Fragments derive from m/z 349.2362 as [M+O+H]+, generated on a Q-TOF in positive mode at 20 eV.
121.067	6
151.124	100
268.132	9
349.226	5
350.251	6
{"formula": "C17H28N6O", "fragments": "151.124 C9H15N2+", "groups": "methoxy; tertiary amine; pyrrolidine; pyrazole", "smiles": "COC1CC(c2nncn2C)N(Cc2cn(C)nc2C(C)(C)C)C1"}
